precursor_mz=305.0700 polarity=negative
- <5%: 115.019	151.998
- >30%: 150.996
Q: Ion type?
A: [M-H]-
Q: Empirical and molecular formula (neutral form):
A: C15H15ClN2O3
Q: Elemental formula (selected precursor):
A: C15H14ClN2O3-
Q: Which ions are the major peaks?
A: 150.996 C8H4ClO-
Q: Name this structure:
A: 2-chloro-N-(2-methyl-6-oxopiperidin-3-yl)-1-benzofuran-3-carboxamide
Q: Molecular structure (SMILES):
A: c1(Cl)oc2ccccc2c1C(=O)NC1CCC(=O)NC1C
Q: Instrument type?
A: Bruker timsTOF Pro 2
Q: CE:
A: 40 eV
Q: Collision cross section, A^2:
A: 170.0
